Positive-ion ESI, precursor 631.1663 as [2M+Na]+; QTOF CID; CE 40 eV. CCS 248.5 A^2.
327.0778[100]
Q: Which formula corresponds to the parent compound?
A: C15H16N2O3S
Q: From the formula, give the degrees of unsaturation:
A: 9
